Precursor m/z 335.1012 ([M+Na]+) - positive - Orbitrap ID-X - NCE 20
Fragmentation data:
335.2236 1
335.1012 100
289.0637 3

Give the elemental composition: C18H12N6
Please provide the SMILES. c1ccc(-c2nc(-c3ccccn3)nc(-c3ccccn3)n2)nc1
